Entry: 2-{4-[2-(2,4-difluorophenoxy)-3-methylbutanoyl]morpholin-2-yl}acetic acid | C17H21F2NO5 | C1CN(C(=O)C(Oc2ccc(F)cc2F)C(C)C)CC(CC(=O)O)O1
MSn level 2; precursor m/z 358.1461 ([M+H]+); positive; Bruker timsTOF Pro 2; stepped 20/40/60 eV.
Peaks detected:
86.0600:33 88.0393:55 128.0709:76 130.0502:21 146.0819:37 185.0780:49 214.1074:34 358.1460:100
